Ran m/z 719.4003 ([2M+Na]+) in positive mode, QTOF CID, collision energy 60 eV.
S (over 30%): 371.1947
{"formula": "C19H28N2O4", "fragments": "371.1947 C19H28N2NaO4+"}
